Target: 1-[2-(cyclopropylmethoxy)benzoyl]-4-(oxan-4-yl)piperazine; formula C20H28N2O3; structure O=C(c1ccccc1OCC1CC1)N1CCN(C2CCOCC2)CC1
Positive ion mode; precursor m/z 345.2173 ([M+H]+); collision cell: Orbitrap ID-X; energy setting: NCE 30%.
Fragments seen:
55.054  10
91.054  2
121.028  23
133.028  6
147.080  11
171.149  100
175.075  13
291.170  31
345.217  3
